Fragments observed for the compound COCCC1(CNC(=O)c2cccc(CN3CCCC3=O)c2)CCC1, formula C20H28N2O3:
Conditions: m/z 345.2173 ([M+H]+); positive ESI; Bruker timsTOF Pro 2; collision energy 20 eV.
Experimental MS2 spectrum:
[313.1917,1.000] C19H25N2O2+
[202.0869,0.550] C12H12NO2+
[345.2184,0.429] C20H29N2O3+
[201.1033,0.083] C12H13N2O+
[219.1134,0.032] C12H15N2O2+
[220.1006,0.027]
CCS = 185.2
